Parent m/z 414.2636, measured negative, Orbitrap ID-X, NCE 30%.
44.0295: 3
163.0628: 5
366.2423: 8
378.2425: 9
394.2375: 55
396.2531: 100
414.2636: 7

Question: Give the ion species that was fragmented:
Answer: [M-H]-
Question: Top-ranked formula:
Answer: C25H37NO4
Question: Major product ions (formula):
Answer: 396.2531 C25H34NO3-, 378.2425 C25H32NO2-, 366.2423 C24H32NO2-, 163.0628 C9H9NO2-
Question: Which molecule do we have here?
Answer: salmeterol
Question: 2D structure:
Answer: OCc1cc(C(O)CNCCCCCCOCCCCc2ccccc2)ccc1O
